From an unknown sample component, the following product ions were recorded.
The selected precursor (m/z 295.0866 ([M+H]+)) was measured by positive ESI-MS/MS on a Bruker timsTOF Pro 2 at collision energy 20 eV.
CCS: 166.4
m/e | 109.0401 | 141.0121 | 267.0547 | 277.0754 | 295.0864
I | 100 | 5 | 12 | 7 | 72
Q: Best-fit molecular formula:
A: C12H14N4O3S
Q: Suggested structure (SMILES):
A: CCOC(=O)c1sc(NC(=O)c2ccn(C)n2)nc1C
